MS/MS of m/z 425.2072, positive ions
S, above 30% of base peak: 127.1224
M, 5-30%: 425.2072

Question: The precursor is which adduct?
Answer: [M+H]+
Question: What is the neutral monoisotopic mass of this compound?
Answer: 424.1998
Question: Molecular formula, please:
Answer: C24H28N2O5
Question: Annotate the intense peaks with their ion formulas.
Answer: 127.1224 C7H15N2+
Question: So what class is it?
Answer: Phenylpropanoids and polyketides > Isoflavonoids
Question: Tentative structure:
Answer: COc1ccc(-c2coc3cc(OCCN4CCN(C)CC4)ccc3c2=O)cc1OC
Question: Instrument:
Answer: Orbitrap ID-X
Question: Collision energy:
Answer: NCE 20%
